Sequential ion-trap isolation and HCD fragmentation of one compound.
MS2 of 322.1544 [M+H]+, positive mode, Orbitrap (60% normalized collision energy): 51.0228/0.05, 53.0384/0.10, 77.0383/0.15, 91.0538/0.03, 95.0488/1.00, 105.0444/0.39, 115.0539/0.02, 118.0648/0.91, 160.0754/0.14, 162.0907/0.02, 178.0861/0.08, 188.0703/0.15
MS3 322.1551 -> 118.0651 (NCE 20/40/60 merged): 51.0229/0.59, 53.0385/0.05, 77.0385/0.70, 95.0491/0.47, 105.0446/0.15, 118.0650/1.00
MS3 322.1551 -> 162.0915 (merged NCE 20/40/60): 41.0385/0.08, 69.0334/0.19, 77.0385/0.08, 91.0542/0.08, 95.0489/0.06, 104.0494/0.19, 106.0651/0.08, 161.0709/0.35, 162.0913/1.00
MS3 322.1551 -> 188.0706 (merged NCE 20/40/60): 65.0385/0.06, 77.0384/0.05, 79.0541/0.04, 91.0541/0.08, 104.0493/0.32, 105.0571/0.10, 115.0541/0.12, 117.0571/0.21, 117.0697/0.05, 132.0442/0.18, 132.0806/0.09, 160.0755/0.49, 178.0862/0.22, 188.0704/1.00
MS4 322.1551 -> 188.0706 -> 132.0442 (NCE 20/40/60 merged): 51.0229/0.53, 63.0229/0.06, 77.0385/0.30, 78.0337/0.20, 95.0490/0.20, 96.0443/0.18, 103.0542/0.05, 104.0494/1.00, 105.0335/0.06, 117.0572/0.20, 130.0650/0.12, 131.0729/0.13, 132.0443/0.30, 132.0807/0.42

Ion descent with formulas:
C19H20N3O2+ -(C11H12N2O2)-> C8H8N+
C19H20N3O2+ -(C9H8N2O)-> C10H12NO+
C19H20N3O2+ -(C8H10N2)-> C11H10NO2+ -(C3H4O)-> C8H6NO+
Q: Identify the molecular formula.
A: C19H19N3O2
Q: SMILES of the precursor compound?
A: CC(=NNC(=O)c1cccc(N2CCCC2=O)c1)c1ccccc1
